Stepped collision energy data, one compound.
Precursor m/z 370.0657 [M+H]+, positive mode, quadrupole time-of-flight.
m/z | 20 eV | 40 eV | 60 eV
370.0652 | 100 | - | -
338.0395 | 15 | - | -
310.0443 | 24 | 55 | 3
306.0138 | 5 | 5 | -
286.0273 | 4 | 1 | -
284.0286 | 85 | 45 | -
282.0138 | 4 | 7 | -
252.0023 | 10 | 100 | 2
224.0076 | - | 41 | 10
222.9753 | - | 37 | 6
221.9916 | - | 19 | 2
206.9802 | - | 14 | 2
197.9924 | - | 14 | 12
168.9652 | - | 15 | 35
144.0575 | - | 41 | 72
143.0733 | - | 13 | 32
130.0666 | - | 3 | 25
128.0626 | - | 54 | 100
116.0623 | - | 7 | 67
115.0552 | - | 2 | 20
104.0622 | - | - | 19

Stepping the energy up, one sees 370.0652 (C16H21BrNO4+) lose its lead to 128.0626 (C10H8+).
What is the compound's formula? C16H20BrNO4
Compound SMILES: COC(=O)C1CN(C(=O)C(C)OC)CC1c1ccc(Br)cc1
